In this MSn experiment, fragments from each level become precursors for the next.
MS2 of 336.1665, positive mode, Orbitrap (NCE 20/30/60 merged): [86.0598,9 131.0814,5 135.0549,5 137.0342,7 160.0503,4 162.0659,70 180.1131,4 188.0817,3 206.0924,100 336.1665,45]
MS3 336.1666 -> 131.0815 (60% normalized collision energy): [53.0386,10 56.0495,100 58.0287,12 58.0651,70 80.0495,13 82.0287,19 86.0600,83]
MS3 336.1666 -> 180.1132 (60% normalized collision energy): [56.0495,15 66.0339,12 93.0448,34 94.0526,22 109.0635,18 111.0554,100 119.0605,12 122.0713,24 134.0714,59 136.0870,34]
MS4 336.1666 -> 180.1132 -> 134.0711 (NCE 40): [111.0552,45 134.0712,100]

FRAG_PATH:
C15H22N5O4+ -(C10H11N3O2)-> C5H11N2O2+
C15H22N5O4+ -(C6H8N2O3)-> C9H14N3O+ -(C2H6O)-> C7H8N3+
{"adduct": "[M+H]+", "formula": "C15H21N5O4", "smiles": "NC(=O)C1CN(C(=O)Nc2ccc(N3CCOCC3)nc2)CCO1"}
